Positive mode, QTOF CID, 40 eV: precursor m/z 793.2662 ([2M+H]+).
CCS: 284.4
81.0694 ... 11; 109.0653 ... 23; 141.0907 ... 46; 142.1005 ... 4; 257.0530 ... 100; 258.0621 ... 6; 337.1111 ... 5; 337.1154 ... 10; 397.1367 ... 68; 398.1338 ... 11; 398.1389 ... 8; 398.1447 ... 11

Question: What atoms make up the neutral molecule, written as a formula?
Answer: C19H19F3N2O4
Question: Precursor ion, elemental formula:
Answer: C38H39F6N4O8+
Question: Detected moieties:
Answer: ester, amide, methoxy, benzene ring, trifluoromethyl
Question: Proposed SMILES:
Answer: COC(=O)C1CCC(NC(=O)c2cc(-c3ccccc3C(F)(F)F)on2)CC1
